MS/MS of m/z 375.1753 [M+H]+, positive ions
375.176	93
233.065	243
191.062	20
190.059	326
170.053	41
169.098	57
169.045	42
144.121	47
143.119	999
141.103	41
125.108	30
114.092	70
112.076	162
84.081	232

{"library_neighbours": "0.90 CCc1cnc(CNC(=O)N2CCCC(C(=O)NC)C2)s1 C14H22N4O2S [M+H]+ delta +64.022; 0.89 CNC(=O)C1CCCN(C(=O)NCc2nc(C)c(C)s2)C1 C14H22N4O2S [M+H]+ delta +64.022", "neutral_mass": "374.1678", "formula": "C15H21F3N6O2", "smiles": "c1(NCCNC(=O)N2CCCC(C(=O)NC)C2)nccc(C(F)(F)F)n1", "instrument": "Bruker timsTOF Pro 2", "collision_energy": "stepped 20/40/60 eV", "ccs": "182.0"}
